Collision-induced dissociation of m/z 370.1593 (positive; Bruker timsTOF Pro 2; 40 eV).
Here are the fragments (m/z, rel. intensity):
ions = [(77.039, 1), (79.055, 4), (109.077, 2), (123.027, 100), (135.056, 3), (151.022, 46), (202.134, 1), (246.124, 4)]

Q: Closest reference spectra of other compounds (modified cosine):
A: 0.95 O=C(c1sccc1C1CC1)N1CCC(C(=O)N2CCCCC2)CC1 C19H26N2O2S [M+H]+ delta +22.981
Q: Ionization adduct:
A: [M+H]+
Q: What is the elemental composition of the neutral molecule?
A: C20H23N3O2S
Q: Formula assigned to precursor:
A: C20H24N3O2S+
Q: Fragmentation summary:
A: 246.124 C13H16N3O2+; 151.022 C8H7OS+; 135.056 C7H7N2O+; 123.027 C7H7S+; 79.055 C6H7+
Q: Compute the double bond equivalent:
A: 11
Q: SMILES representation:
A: Cc1ccc(NC(=O)C2CCCN(C(=O)c3sccc3C3CC3)C2)nc1
Q: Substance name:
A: 1-(3-cyclopropylthiophene-2-carbonyl)-N-(5-methylpyridin-2-yl)piperidine-3-carboxamide
